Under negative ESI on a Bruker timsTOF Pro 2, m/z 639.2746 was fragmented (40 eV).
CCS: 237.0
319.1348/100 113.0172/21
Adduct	[2M-H]-
Formula	C14H20N6OS
Precursor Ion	C28H39N12O2S2-
Groups	urea; thiazole
Smiles	Cc1csc(NC(=O)NCCCc2nnc3n2CCCC3)n1
